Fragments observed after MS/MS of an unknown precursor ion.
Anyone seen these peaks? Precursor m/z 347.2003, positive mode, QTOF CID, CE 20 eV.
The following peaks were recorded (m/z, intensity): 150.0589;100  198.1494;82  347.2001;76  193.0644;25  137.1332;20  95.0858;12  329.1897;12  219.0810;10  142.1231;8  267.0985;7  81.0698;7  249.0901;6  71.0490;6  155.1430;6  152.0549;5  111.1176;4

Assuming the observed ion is [M+H]+, M is 347.2003 - 1.0073 = 346.1930 Da.
Considering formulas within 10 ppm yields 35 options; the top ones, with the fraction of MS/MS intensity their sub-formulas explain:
C14H24F2N6O2 +0.4 ppm, 86%
C16H30N2O4S +1.1 ppm, 98%
C17H23FN6O +3.7 ppm, 93%
C12H26N8O2S +8.9 ppm, 90%
In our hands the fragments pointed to C16H30N2O4S: +1.1 ppm, RDBE 3.
Formulas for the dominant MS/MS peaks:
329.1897 C16H29N2O3S+, loss of water (H2O)
198.1494 C11H20NO2+, loss of C5H11NO2S
193.0644 C6H13N2O3S+, loss of C10H18O
150.0589 C5H12NO2S+, loss of C11H19NO2
142.1231 C8H16NO+, loss of C8H15NO3S
137.1332 C10H17+, loss of C6H14N2O4S
95.0858 C7H11+, loss of C9H20N2O4S
Assign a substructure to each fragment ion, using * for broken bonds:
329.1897 *CCC(CC(*)C(CC)CC)NC(=O)N1CCS(=O)(=O)CC1C
198.1494 *C(=O)NC1CCOC(C(CC)CC)C1
193.0644 *NC(=O)N1CCS(=O)(=O)CC1C
150.0589 *N1CCS(=O)(=O)CC1C
Spectrum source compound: CCC(CC)C1CC(NC(=O)N2CCS(=O)(=O)CC2C)CCO1, C16H30N2O4S.
